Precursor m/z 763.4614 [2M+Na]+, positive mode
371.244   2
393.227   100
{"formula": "C21H30N4O2", "fragments": "393.227 C21H30N4NaO2+", "instrument": "Bruker timsTOF Pro 2", "collision_energy": "40 eV", "ccs": "272.6"}
